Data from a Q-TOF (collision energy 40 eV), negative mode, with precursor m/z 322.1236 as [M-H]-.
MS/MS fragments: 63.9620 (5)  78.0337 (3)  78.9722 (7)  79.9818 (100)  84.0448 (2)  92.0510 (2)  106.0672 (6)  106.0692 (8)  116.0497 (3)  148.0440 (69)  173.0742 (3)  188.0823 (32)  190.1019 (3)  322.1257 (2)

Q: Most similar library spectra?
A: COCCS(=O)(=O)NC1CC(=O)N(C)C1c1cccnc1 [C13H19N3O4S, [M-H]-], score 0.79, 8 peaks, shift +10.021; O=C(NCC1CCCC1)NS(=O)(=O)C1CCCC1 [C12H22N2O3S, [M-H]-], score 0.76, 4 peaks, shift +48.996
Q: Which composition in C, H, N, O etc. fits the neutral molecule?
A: C15H21N3O3S
Q: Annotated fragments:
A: 188.0823 C10H10N3O-; 148.0440 C5H10NO2S-; 79.9818 H2NO2S-
Q: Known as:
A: 2-cyclopropyl-N-[(2S,3R)-1-methyl-5-oxo-2-(pyridin-3-yl)pyrrolidin-3-yl]ethane-1-sulfonamide
Q: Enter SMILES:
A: CN1C(=O)CC(NS(=O)(=O)CCC2CC2)C1c1cccnc1
